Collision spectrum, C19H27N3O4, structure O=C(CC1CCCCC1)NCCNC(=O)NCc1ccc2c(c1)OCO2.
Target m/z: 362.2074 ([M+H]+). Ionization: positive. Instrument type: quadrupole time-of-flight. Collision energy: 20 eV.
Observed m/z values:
87.056 / 4 = C3H7N2O+
135.045 / 100 = C8H7O2+
168.139 / 17 = C10H18NO+
185.165 / 30 = C10H21N2O+
211.145 / 10 = C11H19N2O2+
362.209 / 2 = C19H28N3O4+
